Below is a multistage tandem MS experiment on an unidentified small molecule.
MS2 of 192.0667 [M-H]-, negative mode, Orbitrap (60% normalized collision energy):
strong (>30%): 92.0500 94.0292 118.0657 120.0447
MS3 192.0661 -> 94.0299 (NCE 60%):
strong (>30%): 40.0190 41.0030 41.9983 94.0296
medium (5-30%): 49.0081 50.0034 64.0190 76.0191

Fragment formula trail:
C10H10NO3- -(C5H6O2)-> C5H4NO-
1. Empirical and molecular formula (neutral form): C10H11NO3
2. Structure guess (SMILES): O=C(O)c1ccnc(C2CCCO2)c1
